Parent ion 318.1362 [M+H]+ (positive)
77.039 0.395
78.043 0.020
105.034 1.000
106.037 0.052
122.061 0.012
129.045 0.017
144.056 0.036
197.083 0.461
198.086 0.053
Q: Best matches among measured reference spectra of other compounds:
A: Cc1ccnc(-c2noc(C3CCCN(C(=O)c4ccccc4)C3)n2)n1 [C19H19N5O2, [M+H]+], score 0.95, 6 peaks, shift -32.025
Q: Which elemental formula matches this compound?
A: C18H15N5O
Q: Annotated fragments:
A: 197.083 C11H9N4+; 105.034 C7H5O+; 77.039 C6H5+
Q: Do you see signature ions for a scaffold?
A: 105.034 = benzoyl; 77.039 = phenyl
Q: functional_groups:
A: amide, benzene ring, pyrimidine
Q: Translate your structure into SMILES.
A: CC(NC(=O)c1ccccc1)c1nc2c3ccccc3ncn2n1
Q: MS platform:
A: Bruker timsTOF Pro 2
Q: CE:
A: 40 eV
Q: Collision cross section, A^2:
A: 175.3
